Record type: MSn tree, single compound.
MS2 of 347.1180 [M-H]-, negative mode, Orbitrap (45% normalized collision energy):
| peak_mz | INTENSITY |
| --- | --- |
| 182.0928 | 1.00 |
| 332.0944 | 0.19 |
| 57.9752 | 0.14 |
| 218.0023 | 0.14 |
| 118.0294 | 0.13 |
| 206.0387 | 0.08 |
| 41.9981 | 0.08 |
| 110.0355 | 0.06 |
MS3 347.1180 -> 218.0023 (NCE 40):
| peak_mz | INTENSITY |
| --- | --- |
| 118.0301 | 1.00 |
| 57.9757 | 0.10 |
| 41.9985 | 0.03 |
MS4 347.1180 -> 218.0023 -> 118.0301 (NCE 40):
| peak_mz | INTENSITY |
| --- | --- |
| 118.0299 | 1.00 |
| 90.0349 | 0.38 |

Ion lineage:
C16H19N4O3S- -(C7H15NO)-> C9H4N3O2S-
What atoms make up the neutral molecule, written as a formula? C16H20N4O3S
Proposed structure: COc1ccc(-c2nnc(NC(=O)N3CC(O)C(C)(C)C3)s2)cc1
Compound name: 4-hydroxy-N-[5-(4-methoxyphenyl)-1,3,4-thiadiazol-2-yl]-3,3-dimethylpyrrolidine-1-carboxamide
